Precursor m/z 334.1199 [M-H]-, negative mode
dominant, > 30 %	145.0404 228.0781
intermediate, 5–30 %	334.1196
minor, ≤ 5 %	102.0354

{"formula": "C19H17N3O3", "smiles": "CC1COc2ccccc2CN1C(=O)c1n[nH]c(=O)c2ccccc12", "instrument": "Bruker timsTOF Pro 2", "collision_energy": "20/40/60 eV combined", "ccs": "180.7"}
